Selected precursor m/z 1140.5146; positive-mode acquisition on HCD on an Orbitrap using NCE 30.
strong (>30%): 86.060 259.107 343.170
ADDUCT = [M+H]+
PRECURSOR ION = C58H74N7O17+
FRAGMENTS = 343.170 C24H23O2+
FORMULA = C58H73N7O17
RDBE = 26
CLASS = Amino acids, peptides, and analogues
NAME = Anidulafungin
SMILES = CCCCCOc1ccc(-c2ccc(-c3ccc(C(=O)NC4CC(O)C(O)NC(=O)C5C(O)C(C)CN5C(=O)C(C(C)O)NC(=O)C(C(O)C(O)c5ccc(O)cc5)NC(=O)C5CC(O)CN5C(=O)C(C(C)O)NC4=O)cc3)cc2)cc1
